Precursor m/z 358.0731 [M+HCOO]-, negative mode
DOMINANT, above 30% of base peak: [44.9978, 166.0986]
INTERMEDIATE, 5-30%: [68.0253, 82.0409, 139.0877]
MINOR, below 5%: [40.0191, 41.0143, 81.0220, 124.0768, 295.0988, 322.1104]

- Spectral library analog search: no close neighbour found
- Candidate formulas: C14H17Cl2N3O (+0.1 ppm), C17H12FNO4 (-0.4 ppm), C13H11N7OS (+1.0 ppm); 30 CHNOPSFCl formulas within 5 ppm
- Anyone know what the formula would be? C14H17Cl2N3O
- Composition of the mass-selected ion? C15H18Cl2N3O3-
- Chemical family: Benzene and substituted derivatives / Halobenzenes
- Compound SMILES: CCCCC(O)(Cn1cncn1)c1ccc(Cl)cc1Cl
- What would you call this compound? Hexaconazole
- Which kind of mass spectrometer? Orbitrap ID-X, MSn scans merged into one pseudo-MS2
- Which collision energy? NCE 15/20/40/60 merged
